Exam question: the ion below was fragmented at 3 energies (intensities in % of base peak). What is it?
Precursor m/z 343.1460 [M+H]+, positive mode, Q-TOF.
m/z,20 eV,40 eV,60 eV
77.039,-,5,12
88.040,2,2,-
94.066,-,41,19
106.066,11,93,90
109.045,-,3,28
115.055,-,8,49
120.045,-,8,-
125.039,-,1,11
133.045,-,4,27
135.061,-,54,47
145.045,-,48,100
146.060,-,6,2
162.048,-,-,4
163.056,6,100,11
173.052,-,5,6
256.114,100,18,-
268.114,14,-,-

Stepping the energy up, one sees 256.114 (C16H15FNO+) lose its lead to 145.045 (C10H6F+).
formula: C19H19FN2O3
name: methyl N-({4-[2-(3-fluorophenyl)cyclopropaneamido]phenyl}methyl)carbamate
smiles: COC(=O)NCc1ccc(NC(=O)C2CC2c2cccc(F)c2)cc1
